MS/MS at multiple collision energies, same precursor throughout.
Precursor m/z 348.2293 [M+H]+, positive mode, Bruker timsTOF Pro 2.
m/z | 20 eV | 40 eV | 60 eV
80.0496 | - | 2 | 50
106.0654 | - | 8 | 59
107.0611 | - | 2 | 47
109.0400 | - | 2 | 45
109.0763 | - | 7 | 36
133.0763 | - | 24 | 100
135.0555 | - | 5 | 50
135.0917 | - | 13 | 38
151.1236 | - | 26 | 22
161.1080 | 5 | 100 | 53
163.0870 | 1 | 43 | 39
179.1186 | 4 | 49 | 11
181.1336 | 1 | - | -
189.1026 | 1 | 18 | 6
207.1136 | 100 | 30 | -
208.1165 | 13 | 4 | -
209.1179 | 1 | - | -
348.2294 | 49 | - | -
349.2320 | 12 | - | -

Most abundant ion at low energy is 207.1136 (C11H15N2O2+); at high energy it is 133.0763 (C8H9N2+).
fragments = 207.1136 C11H15N2O2+, 189.1026 C11H13N2O+, 179.1186 C10H15N2O+, 163.0870 C9H11N2O+, 161.1080 C10H13N2+, 151.1236 C9H15N2+, 135.0917 C8H11N2+, 135.0555 C7H7N2O+
formula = C19H29N3O3
smiles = CCn1cc(C(=O)NC2C3CCCC3C2OC)c(C2CCOCC2)n1
